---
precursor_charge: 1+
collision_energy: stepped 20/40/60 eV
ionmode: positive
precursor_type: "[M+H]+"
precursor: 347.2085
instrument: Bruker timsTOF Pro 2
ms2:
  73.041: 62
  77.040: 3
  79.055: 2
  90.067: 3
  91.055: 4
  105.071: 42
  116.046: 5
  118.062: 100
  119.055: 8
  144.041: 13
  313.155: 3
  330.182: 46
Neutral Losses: H3N (ammonia) to 330.182
Formula: C18H26N4O3
Smiles: Cc1ccccc1C1(CNC(=O)NC(C(N)=O)C(N)=O)CCCCC1
